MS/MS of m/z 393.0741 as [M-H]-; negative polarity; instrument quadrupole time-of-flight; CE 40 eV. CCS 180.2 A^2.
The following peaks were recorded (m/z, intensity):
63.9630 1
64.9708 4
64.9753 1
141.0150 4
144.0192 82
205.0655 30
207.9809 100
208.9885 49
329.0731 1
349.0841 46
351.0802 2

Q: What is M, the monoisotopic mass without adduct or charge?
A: 394.0810
Q: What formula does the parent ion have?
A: C15H16F3N2O5S-
Q: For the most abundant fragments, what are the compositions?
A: 208.9885 C7H4F3O2S-, 207.9809 C7H3F3O2S-, 144.0192 C7H3F3-
Q: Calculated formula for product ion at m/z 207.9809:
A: C7H3F3O2S-
Q: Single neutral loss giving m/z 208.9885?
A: C8H12N2O3
Q: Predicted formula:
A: C15H17F3N2O5S
Q: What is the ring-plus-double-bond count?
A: 7
Q: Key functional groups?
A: carboxylic acid; lactam; sulfonamide; benzene ring; piperazine; trifluoromethyl
Q: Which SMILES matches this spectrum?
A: O=C(O)c1ccc(S(=O)(=O)N2CCN(C(C)C)C(=O)C2)cc1C(F)(F)F
